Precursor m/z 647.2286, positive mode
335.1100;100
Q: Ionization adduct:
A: [2M+Na]+
Q: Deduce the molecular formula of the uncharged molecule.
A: C14H15F3N4O
Q: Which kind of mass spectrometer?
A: Bruker timsTOF Pro 2
Q: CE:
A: 40 eV
Q: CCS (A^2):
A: 234.0
